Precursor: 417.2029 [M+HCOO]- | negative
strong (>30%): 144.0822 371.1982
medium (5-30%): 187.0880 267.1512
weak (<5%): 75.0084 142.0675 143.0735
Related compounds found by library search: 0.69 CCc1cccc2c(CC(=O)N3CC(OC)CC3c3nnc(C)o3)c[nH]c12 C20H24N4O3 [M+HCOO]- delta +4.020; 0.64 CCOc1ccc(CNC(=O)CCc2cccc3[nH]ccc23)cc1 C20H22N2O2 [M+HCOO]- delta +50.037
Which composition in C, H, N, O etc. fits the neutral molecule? C21H28N2O4
MS2 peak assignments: 371.1982 C21H27N2O4-; 267.1512 C17H19N2O-; 144.0822 C10H10N-
Report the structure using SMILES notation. CCOC(=O)COC1CCC(NC(=O)c2cc3c(C)c(C)ccc3[nH]2)CC1
Instrument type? Bruker timsTOF Pro 2
CE: 20/40/60 eV combined
Collision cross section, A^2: 215.0
